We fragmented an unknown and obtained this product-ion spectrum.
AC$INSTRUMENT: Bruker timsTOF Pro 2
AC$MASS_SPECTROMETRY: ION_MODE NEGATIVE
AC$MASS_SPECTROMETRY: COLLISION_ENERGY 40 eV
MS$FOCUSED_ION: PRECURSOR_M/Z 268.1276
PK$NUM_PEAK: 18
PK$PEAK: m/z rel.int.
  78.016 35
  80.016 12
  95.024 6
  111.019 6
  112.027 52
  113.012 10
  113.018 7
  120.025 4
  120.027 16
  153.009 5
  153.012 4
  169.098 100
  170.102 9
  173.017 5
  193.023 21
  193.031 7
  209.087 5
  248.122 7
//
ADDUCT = [M-H]-
NEUTRAL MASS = 269.1351
PRECURSOR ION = C10H17F3N3O2-
FRAGMENTS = 209.087 C8H12F3N2O-; 112.027 C4H4N2O2-; 111.019 C4H3N2O2-; 95.024 C4H3N2O-; 78.016 C2H2F2N-
FORMULA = C10H18F3N3O2
RDBE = 2
GROUPS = amide, tertiary amine, trifluoromethyl
SMILES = C(C(=O)NCC(F)(F)F)N(CC(N)=O)C(C)(C)C
